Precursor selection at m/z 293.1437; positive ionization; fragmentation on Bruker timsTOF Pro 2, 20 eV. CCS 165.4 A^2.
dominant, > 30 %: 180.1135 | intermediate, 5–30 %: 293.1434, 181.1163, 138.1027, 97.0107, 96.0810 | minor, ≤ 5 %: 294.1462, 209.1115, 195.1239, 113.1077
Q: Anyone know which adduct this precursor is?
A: [M+H]+
Q: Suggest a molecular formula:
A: C14H20N4OS
Q: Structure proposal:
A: Cc1nc(CN2CCCC(NCc3cccs3)C2)no1
Q: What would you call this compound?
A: 1-[(5-methyl-1,2,4-oxadiazol-3-yl)methyl]-N-[(thiophen-2-yl)methyl]piperidin-3-amine
